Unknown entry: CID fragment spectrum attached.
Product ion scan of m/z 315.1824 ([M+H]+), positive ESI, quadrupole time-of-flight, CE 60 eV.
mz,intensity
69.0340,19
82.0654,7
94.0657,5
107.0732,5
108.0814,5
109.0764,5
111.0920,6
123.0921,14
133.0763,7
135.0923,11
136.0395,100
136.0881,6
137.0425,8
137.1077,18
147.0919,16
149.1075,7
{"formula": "C17H22N4O2", "rdbe": "9", "smiles": "Cc1nn(C)c(C)c1C1CCCN1C(=O)c1cc(C2CC2)on1"}
